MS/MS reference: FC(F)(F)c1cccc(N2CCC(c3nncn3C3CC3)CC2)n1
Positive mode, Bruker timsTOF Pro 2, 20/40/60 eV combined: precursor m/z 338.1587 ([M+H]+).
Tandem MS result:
strong (>30%): 338.159 [C16H19F3N5+]
medium (5-30%): 96.056 [C4H6N3+] 109.064 [C5H7N3+] 187.048 [C8H6F3N2+] 189.064 [C8H8F3N2+] 201.064 [C9H8F3N2+] 209.089 [C11H11F2N2+] 227.080 [C11H10F3N2+] 282.097 [C12H11F3N5+]
weak (<5%): 110.072 [C5H8N3+] 146.022 [C6H3F3N+] 175.050 [C7H6F3N2+]
CCS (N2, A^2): 171.9
